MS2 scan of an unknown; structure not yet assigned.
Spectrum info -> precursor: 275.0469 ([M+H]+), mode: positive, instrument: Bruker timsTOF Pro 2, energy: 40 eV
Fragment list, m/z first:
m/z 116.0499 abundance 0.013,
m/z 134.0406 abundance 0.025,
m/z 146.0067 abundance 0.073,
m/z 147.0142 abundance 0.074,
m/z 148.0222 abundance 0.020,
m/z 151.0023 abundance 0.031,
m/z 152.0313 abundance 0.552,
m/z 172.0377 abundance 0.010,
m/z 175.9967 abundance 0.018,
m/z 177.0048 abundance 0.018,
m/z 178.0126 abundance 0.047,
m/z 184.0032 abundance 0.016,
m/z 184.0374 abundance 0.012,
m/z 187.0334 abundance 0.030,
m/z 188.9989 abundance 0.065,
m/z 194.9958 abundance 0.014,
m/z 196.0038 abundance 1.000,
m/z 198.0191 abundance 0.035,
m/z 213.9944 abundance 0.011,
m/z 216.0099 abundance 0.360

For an [M+H]+ ion, the uncharged species has mass 275.0469 - 1.0073 = 274.0396 Da.
Entry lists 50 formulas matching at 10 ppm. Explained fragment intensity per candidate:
C10H8F2N2O5 -1.8 ppm, 98%
C11H9F3N2OS +3.1 ppm, 100%
C7H16FN2O2PS2 +7.8 ppm, 99%
Record: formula C11H9F3N2OS; mass accuracy +3.1 ppm; RDBE 7; chosen by fragment support.
Interpretation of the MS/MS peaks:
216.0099 C9H5F3NS+, loss of C2H5NO
188.9989 C8H4F3S+, loss of C3H6N2O
178.0126 C9H5FNS+, loss of C2H5F2NO
Solution: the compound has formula C11H9F3N2OS and SMILES CNC(=O)CSc1ccc(C#N)c(C(F)(F)F)c1.
